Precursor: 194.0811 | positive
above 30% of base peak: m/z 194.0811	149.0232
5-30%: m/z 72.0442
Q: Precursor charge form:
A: [M+H]+
Q: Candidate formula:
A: C10H11NO3
Q: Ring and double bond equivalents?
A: 6
Q: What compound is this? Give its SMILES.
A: CN(C)C(=O)c1ccc(C(=O)O)cc1
Q: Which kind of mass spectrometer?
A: Orbitrap ID-X
Q: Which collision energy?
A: NCE 20%
